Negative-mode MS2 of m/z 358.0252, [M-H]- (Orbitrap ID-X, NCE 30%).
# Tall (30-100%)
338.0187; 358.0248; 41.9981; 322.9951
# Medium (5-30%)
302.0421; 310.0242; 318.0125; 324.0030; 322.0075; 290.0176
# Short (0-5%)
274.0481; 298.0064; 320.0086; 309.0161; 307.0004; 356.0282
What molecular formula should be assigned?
C16H10ClF4NO2
Label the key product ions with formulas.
338.0187 C16H8ClF3NO2-; 322.9951 C15H5ClF3NO2-; 318.0125 C16H7ClF2NO2-; 310.0242 C15H8ClF3NO-; 302.0421 C16H7F3NO2-; 290.0176 C15H7ClF2NO-; 274.0481 C15H7F3NO-; 41.9981 CNO-
Which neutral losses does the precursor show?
FH (hydrogen fluoride) to 338.0187
So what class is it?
Indolines
Molecular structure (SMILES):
COc1ccc(Cl)cc1C1(F)C(=O)Nc2cc(C(F)(F)F)ccc21
Common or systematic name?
Flindokalner
